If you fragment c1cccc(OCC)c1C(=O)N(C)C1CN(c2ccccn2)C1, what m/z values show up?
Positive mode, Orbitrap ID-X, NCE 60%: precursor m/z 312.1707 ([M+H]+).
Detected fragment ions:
strong (>30%): 133.0757
medium (5-30%): 93.0695 96.0440 106.0648 107.0599 121.0280 121.0644 131.0488 132.0678 134.0597 149.0595 151.0864 252.1136
weak (<5%): 44.0493 103.0538 116.0491
